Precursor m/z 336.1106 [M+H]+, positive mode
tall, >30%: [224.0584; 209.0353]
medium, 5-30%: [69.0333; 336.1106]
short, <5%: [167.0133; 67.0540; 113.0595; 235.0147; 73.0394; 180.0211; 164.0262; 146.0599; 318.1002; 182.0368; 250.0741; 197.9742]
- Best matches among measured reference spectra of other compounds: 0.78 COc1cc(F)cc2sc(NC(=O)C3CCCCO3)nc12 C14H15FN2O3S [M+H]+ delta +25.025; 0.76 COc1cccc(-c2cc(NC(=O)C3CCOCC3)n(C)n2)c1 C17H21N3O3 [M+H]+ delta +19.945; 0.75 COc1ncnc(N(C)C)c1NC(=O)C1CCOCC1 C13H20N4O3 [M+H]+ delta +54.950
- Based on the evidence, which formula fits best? C16H18ClN3O3
- Which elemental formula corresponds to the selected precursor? C16H19ClN3O3+
- What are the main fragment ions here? 224.0584 C10H11ClN3O+, 209.0353 C12H5N2O2+, 69.0333 C4H5O+, 67.0540 C5H7+
- Anyone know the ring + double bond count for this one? 9
- Structure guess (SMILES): COc1ccc(Cl)cc1-c1cc(NC(=O)CC2CCOC2)n[nH]1
- Instrument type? Orbitrap ID-X
- CE: merged NCE 20/30/60
